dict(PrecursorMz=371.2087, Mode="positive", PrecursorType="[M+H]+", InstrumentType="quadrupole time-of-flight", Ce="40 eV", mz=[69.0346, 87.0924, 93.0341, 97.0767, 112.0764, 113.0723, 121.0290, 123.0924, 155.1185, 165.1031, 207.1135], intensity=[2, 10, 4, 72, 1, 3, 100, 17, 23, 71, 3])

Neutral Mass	370.2005
Formula	C20H26N4O3
Fragments	165.1031 C9H13N2O+, 155.1185 C8H15N2O+, 123.0924 C7H11N2+, 121.0290 C7H5O2+, 97.0767 C5H9N2+, 93.0341 C6H5O+, 87.0924 C4H11N2+
Groups	amide, phenol, benzene ring, piperazine, pyrazole
Smiles	Cc1cc(C)n(C(C)CC(=O)N2CCN(C(=O)c3ccc(O)cc3)CC2)n1
